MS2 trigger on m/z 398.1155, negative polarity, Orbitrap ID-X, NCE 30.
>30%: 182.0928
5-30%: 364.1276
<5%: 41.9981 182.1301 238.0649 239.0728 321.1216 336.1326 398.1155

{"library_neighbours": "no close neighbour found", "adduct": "[M-H]-", "formula": "C18H20F3N3O2S", "precursor_ion": "C18H19F3N3O2S-", "groups": "amide; primary amine; benzene ring; thiazole; trifluoromethyl", "smiles": "NC(C(=O)Nc1ncc(Cc2ccc(C(F)(F)F)cc2)s1)C1CCOCC1"}
